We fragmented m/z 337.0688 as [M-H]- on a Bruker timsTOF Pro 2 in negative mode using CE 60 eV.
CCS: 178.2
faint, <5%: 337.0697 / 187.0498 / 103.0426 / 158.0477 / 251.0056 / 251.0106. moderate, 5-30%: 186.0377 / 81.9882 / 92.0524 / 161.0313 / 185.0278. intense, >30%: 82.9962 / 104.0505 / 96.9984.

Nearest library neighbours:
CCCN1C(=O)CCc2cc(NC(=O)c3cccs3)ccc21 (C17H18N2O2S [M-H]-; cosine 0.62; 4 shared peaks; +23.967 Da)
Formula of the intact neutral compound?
C15H18N2O3S2
Output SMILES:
O=S(=O)(Nc1cccc(CN2CCOCC2)c1)c1cccs1
